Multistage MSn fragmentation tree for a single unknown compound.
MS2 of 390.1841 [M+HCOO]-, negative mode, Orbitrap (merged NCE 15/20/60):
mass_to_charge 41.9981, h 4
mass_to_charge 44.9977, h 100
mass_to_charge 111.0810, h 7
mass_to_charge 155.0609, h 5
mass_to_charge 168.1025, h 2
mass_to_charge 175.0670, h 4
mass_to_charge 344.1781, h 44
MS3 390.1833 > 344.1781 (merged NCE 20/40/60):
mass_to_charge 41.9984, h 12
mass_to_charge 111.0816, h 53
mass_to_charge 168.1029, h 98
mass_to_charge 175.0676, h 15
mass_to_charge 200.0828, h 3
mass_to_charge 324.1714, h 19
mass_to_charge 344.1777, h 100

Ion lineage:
C20H25FN3O4- -(CH2O2)-> C19H23FN3O2-
Suggest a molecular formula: C19H24FN3O2. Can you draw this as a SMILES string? Cn1cc(-c2ccc(F)c(C(=O)NCC3(C)CCCCC3O)c2)cn1.
